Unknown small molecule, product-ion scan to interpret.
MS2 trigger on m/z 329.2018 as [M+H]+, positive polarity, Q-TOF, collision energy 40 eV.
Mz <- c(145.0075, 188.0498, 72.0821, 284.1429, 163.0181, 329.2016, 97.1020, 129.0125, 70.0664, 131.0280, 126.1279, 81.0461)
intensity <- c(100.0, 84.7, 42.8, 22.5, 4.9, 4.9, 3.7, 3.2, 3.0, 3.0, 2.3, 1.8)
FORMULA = C15H28N4O2S
SMILES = CN(C)CCN(CC1CCCCC1)S(=O)(=O)c1cn(C)cn1
